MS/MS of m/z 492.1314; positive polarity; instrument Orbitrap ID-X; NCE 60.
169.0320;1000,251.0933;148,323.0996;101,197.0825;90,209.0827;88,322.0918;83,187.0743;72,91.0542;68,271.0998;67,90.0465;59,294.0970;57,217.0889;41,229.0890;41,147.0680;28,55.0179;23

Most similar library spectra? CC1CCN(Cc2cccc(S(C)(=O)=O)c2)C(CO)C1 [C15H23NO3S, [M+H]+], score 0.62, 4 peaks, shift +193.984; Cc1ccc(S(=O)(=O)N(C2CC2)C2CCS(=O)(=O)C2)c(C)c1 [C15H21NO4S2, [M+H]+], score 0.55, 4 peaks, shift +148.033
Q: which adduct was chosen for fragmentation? [M+H]+
Neutral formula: C22H20F3N5O3S
Suggested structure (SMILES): CS(=O)(=O)c1cccc(CNc2nc(Nc3ccc4c(c3)CCC(=O)N4)ncc2C(F)(F)F)c1
